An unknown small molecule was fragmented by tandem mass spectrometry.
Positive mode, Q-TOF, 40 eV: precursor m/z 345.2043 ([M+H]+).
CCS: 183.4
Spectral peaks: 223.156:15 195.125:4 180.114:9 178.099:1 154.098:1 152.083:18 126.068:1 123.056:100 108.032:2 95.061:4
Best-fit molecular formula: C17H24N6O2. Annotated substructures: amide; aniline nitrogen; piperazine; pyrazole; pyrimidine. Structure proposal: CCOc1cc(C)nc(N2CCN(C(=O)c3cn[nH]c3CC)CC2)n1.
